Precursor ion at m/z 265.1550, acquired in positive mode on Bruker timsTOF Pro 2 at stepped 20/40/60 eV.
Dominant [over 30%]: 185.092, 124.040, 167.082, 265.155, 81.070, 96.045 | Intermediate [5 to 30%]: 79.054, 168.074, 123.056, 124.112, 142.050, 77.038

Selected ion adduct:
[M+H]+
Formula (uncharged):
C14H20N2O3
Propose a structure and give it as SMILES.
CCc1nc(C(=O)N2CCOC3(CCCC3)C2)co1
